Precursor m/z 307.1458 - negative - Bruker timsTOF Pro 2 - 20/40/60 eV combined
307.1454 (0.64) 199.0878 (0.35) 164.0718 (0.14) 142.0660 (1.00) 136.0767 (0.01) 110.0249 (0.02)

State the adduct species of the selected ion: [M-H]-
Give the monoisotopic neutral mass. 308.1525
Formula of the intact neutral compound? C19H20N2O2
What's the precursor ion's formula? C19H19N2O2-
Fragmentation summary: 199.0878 C12H11N2O-; 164.0718 C9H10NO2-; 142.0660 C10H8N-
Rings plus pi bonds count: 11
Inferred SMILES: O=C(CNC(=O)C1CC=CCC1)Nc1cccc2ccccc12
